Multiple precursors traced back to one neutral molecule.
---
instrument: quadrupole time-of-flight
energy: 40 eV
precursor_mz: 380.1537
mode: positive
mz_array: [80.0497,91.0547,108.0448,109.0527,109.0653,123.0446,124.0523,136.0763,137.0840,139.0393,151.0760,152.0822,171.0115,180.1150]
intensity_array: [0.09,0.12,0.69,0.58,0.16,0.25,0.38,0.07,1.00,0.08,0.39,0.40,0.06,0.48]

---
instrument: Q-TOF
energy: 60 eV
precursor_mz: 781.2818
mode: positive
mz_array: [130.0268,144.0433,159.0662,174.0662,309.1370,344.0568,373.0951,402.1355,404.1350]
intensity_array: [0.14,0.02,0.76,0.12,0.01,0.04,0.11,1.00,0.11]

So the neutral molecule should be 379.1464 from 380.1537 as [M+H]+; 379.1463 from 781.2818 as [2M+Na]+.
Candidate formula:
C19H25NO5S
Fragment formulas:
from the [M+H]+ precursor, 180.1150 C11H16O2+, 152.0822 C9H12O2+, 137.0840 C8H11NO+, 109.0527 C6H7NO+, 108.0448 C6H6NO+
Structure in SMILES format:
CCOc1cc(S(=O)(=O)Nc2ccccc2OCC)c(OCC)cc1C
